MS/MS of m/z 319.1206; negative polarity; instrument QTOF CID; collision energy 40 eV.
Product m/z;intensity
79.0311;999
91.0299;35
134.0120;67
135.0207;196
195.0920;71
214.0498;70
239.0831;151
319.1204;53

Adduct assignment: [M-H]-. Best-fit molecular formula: C18H16N4O2. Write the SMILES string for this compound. Cc1ccc(Oc2ccc(NC(=O)c3ccnnc3)cn2)cc1C. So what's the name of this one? N-[6-(3,4-dimethylphenoxy)pyridin-3-yl]pyridazine-4-carboxamide.
